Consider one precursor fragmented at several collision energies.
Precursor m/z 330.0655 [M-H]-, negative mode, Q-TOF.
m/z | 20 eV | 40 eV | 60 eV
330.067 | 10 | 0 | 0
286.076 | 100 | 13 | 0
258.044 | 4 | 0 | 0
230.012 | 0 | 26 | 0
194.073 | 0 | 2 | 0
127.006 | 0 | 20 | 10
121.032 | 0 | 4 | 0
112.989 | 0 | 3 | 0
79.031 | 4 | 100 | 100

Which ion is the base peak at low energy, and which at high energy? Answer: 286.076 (C15H13ClN3O-) and 79.031 (C4H3N2-), respectively.
1. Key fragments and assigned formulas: 286.076 C15H13ClN3O-; 79.031 C4H3N2-
2. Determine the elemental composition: C16H14ClN3O3
3. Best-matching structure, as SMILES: O=C(O)c1cnc(C(=O)NC2(c3ccccc3Cl)CCC2)cn1
